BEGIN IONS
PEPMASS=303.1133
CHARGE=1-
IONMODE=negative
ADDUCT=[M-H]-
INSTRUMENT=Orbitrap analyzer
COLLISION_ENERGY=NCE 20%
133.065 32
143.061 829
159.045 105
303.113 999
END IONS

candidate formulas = C14H17ClN6 (+0.8 ppm), C19H16N2O2 (-2.0 ppm), C11H18ClFN6O (-2.9 ppm), C12H16N8S (-4.2 ppm), C12H21FN4S2 (+4.6 ppm); 19 CHNOPSFCl formulas within 5 ppm
formula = C19H16N2O2
groups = amide; benzene ring; pyridine
smiles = O=C(Nc1cnc2ccccc2c1)C1CCOc2ccccc21
name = N-(quinolin-3-yl)-3,4-dihydro-2H-1-benzopyran-4-carboxamide
